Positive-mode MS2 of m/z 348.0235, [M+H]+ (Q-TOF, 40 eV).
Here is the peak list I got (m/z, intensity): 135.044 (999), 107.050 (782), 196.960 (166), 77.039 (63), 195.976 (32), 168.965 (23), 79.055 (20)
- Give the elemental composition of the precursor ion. C16H15BrNO3+
- Major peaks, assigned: 196.960 C8H6BrO+, 195.976 C8H7BrN+, 135.044 C8H7O2+, 107.050 C7H7O+, 77.039 C6H5+
- Give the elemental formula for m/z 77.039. C6H5+
- Assign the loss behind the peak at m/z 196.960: C8H9NO2
- Which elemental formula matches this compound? C16H14BrNO3
- Which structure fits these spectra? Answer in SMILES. Cc1ccc(C(=O)NCc2ccc(C(=O)O)cc2)c(Br)c1
